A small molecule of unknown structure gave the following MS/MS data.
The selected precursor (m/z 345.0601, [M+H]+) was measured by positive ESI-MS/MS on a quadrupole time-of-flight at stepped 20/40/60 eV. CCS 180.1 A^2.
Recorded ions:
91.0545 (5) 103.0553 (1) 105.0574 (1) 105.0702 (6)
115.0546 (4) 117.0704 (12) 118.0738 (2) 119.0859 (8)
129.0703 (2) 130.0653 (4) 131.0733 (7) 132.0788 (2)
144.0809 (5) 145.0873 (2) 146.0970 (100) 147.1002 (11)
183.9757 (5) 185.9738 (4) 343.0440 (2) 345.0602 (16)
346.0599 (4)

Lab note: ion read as [M+H]+, so M = 345.0601 - 1.0073 = 344.0528 Da.
The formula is C17H17BrN2O (+1.2 ppm, RDBE 10).
Fragments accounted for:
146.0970 C10H12N+, loss of C7H6BrNO
144.0809 C10H10N+, loss of C7H8BrNO
131.0733 C9H9N+, loss of C8H9BrNO
119.0859 C9H11+, loss of C8H7BrN2O
117.0704 C9H9+, loss of C8H9BrN2O
105.0702 C8H9+, loss of C9H9BrN2O
91.0545 C7H7+, loss of C10H11BrN2O; benzyl/tropylium
Observed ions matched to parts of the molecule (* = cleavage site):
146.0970 *CN1CCc2ccccc2C1
144.0809 *CN1CCc2ccccc2C1
131.0733 *N1CCc2ccccc2C1
119.0859 *CCc1ccccc1C*
Spectrum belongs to N-(3-bromophenyl)-2-(1,2,3,4-tetrahydroisoquinolin-2-yl)acetamide (C17H17BrN2O); structure given as c1ccc(NC(=O)CN2CCc3ccccc3C2)cc1Br.
